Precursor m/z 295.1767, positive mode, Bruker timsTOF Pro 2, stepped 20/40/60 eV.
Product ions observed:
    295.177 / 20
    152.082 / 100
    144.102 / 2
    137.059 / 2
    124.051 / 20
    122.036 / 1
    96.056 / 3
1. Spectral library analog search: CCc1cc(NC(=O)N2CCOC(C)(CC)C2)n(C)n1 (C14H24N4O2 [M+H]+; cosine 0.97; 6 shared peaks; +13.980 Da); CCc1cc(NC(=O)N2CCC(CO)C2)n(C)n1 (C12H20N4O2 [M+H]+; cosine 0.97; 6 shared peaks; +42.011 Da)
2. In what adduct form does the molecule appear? [M+H]+
3. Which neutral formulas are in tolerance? C14H22N4O3 (+0.8 ppm), C12H27N2O4P (-4.8 ppm), C13H26O7 (+5.3 ppm); 15 CHNOPSFCl formulas within 10 ppm
4. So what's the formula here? C14H22N4O3
5. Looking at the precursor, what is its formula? C14H23N4O3+
6. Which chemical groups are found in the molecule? urea, morpholine, pyrazole
7. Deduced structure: CCc1cc(NC(=O)N2CCOC3(CCOC3)C2)n(C)n1
